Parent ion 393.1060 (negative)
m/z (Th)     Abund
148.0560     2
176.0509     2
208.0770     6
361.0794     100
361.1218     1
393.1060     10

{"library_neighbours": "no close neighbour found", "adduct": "[M-H]-", "formula": "C19H17F3N2O4", "fragments": "361.0794 C18H12F3N2O3-; 208.0770 C14H10NO-", "neutral_losses": "CH4O (methanol) to 361.0794", "smiles": "COC(=O)N1CCc2ccc(F)cc2C1C(=O)Nc1cccc(OC(F)F)c1", "instrument": "Orbitrap ID-X", "collision_energy": "NCE 15"}
